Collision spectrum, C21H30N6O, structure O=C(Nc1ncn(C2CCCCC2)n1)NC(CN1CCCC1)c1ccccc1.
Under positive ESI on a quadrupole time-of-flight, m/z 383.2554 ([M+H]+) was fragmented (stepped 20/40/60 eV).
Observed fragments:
+++ [above 30% of base peak] | 111.0306 [C3H3N4O+] 120.0813 [C8H10N+] 174.1284 [C12H16N+] 383.2566 [C21H31N6O+]
++ [5-30%] | 103.0547 [C8H7+] 105.0703 [C8H9+] 191.1550 [C12H19N2+] 193.1091 [C9H13N4O+] 312.1825 [C17H22N5O+]
+ [below 5%] | 85.0513 [C2H5N4+] 91.0548 [C7H7+] 130.0656 [C9H8N+] 132.0813 [C9H10N+] 172.1124 [C12H14N+] 217.1339 [C13H17N2O+] 230.1042 [C11H12N5O+]
Collision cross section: 201.7
